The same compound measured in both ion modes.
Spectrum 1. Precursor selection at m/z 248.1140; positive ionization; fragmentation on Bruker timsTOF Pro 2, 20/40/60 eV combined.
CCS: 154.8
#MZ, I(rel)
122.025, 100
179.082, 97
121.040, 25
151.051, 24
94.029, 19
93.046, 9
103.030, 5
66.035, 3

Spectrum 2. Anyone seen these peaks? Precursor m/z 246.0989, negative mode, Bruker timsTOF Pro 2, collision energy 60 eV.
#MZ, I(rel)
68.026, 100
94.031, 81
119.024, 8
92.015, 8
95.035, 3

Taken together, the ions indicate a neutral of 247.1067 from 248.1140 as [M+H]+; 247.1062 from 246.0989 as [M-H]-.
formula: C11H13N5O2
fragments: from the [M+H]+ precursor, 179.082 C9H11N2O2+; 151.051 C7H7N2O2+; 122.025 C6H4NO2+; 121.040 C6H5N2O+; 94.029 C5H4NO+
smiles: O=C(NCCCn1cncn1)c1cccnc1O
